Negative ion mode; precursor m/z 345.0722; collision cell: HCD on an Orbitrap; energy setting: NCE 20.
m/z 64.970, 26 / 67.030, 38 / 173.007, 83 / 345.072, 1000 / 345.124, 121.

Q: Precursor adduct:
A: [M-H]-
Q: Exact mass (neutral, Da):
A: 346.0787
Q: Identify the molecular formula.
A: C17H15FN2O3S
Q: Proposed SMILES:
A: Cc1cc(F)ccc1S(=O)(=O)NCc1cccnc1-c1ccco1
